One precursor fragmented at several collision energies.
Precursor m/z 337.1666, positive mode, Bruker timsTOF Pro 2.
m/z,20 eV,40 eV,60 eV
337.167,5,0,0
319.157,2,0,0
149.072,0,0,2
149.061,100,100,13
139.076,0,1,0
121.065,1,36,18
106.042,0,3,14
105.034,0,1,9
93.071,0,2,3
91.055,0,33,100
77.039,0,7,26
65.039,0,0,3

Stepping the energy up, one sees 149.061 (C9H9O2+) lose its lead to 91.055 (C7H7+).
adduct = [M+H]+
formula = C19H20N4O2
smiles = CCc1n[nH]c(-c2ccccc2NC(=O)c2ccc(C)c(OC)c2)n1
